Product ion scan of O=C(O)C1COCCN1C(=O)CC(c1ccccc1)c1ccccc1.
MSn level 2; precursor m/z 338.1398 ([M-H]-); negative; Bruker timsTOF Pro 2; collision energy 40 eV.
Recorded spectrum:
moz = [77.039, 130.051, 165.071, 179.086, 181.101, 207.082, 225.092];
int = [0.23, 1.00, 0.06, 0.76, 0.51, 0.13, 0.79];
ion = ["C6H5-", "C5H8NO3-", "C13H9-", "C14H11-", "C14H13-", "C15H11O-", ""]
CCS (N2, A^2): 186.2
